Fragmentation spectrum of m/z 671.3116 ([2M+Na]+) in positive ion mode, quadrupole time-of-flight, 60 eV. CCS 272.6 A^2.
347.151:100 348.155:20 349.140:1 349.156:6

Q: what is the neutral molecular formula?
C15H24N4O2S
Fragment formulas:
347.151 C15H24N4NaO2S+
